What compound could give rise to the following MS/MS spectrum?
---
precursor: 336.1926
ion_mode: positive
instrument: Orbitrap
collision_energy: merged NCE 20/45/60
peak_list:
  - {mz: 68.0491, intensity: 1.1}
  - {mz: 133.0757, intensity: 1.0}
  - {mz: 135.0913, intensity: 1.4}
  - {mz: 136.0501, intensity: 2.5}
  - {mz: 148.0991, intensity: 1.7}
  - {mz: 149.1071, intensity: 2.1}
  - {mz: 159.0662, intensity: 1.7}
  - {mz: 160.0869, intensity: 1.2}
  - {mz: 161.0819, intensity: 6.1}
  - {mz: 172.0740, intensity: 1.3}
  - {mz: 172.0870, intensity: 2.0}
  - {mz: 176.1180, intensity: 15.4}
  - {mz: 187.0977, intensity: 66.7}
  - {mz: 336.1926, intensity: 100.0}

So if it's [M+H]+, the molecule itself is 336.1926 - 1.0073 = 335.1853 Da.
Searched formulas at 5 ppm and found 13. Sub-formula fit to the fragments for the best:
C10H25N9O2S +0.4 ppm, 6%
C18H21N7 -1.6 ppm, 98%
C17H25N3O4 +2.4 ppm, 27%
C15H22FN7O -5.0 ppm, 100%
Result: C18H21N7 (-1.6 ppm, RDBE 12). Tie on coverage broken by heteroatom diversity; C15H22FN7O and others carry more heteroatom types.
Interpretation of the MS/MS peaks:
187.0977 C10H11N4+, loss of C8H11N3
176.1180 C10H14N3+, loss of C8H8N4
161.0819 C8H9N4+, loss of C10H13N3
Fragment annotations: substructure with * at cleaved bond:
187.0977 *CCN(CC*)c1nccn2nccc12
Record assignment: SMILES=Cc1nc(C2CC2)cc(N2CCN(c3nccn4nccc34)CC2)n1; formula=C18H21N7
